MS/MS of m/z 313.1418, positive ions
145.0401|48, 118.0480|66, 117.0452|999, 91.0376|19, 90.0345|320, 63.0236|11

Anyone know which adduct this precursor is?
[M+H]+
Possible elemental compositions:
C15H16N6O2 (+3.4 ppm), C14H20N2O6 (+7.6 ppm), C10H14F2N10 (-8.2 ppm), C17H25ClOS (+9.8 ppm); 42 CHNOPSFCl formulas within 10 ppm
Determine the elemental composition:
C15H16N6O2
Compound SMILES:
COC1CC(c2ncn[nH]2)N(C(=O)c2cc3cccn3cn2)C1
Compound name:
5-[(2S,4R)-4-methoxy-1-{pyrrolo[1,2-c]pyrimidine-3-carbonyl}pyrrolidin-2-yl]-1H-1,2,4-triazole
MS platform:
Bruker timsTOF Pro 2
Energy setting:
60 eV
Collision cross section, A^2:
171.3
